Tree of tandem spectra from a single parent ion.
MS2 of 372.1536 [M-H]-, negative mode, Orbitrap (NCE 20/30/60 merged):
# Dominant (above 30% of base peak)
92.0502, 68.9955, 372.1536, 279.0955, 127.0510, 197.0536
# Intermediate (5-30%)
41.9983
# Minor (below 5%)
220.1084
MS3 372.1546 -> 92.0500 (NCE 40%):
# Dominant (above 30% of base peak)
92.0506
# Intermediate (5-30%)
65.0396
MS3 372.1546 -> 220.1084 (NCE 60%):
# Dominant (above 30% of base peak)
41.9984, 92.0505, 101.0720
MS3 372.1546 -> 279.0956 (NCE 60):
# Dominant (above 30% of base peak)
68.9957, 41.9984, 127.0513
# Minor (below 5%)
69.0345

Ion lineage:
C17H21F3N3O3- -(C11H15F3N2O3)-> C6H6N-
- Top-ranked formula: C17H22F3N3O3
- Propose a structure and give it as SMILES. CC(C)(NC(=O)C(F)(F)F)C(=O)N1CCC(O)(Cc2ccccn2)CC1
